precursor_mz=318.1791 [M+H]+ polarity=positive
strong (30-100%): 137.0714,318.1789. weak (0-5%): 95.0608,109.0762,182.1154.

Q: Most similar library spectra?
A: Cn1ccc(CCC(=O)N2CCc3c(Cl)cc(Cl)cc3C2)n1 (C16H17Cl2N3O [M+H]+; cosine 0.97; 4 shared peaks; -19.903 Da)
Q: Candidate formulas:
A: C15H22F3N3O (+1.0 ppm), C10H20FN9O2 (-1.8 ppm), C11H24N7O2P (-3.4 ppm), C12H23N5O5 (+6.0 ppm), C8H25FN7O3P (-7.0 ppm); 22 CHNOPSFCl formulas within 10 ppm
Q: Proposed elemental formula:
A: C15H22F3N3O
Q: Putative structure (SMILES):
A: CN(C(=O)CCc1ccn(C)n1)C1CCC(C(F)(F)F)CC1
Q: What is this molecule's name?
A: N-methyl-3-(1-methyl-1H-pyrazol-3-yl)-N-[(1s,4s)-4-(trifluoromethyl)cyclohexyl]propanamide
Q: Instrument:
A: Bruker timsTOF Pro 2
Q: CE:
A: 20 eV
Q: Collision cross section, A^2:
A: 175.5
